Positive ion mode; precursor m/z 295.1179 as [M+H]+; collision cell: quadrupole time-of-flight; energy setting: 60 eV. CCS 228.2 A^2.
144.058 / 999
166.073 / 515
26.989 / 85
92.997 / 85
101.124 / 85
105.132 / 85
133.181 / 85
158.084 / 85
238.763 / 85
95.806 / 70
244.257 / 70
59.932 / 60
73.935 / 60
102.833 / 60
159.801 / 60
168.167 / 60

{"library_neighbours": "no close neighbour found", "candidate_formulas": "C16H22OS2 (-2.0 ppm), C16H14N4O2 (-3.6 ppm), C10H19ClF4N2O (-5.4 ppm), C12H10N10 (+5.6 ppm), C15H19ClN2O2 (-9.8 ppm); 33 CHNOPSFCl formulas within 10 ppm", "formula": "C16H14N4O2", "smiles": "c1(C(=O)Nc2cccc(CO)c2)cccc(-c2ncn[nH]2)c1", "name": "N-[3-(hydroxymethyl)phenyl]-3-(1H-1,2,4-triazol-5-yl)benzamide"}
